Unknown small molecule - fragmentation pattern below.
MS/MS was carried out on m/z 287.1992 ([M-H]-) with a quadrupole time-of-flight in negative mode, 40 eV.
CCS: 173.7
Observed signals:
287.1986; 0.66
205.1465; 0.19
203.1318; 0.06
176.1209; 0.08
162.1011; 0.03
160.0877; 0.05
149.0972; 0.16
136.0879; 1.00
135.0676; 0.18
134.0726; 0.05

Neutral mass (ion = [M-H]-): 287.1992 + 1.0073 = 288.2065 Da.
Note: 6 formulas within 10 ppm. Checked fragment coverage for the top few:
C15H24N6 +0.8 ppm, 98%
C12H25FN6O -3.2 ppm, 72%
C14H28N2O4 +5.4 ppm, 22%
C14H29ClN4 -5.5 ppm, 17%
In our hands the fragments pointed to C15H24N6: +0.8 ppm, RDBE 7.
Annotated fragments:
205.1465 C11H17N4-, loss of C4H6N2
176.1209 C10H14N3-, loss of C5H9N3
160.0877 C9H10N3-, loss of C6H13N3
149.0972 C8H11N3-, loss of C7H12N3
136.0879 C7H10N3-, loss of C8H13N3
135.0676 C6H7N4-, loss of C9H16N2
134.0726 C7H8N3-, loss of C8H15N3
Pretty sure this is CC(C)c1nc(C2CCCCN2Cc2cncn2C)n[nH]1 - formula checks out as C15H24N6.
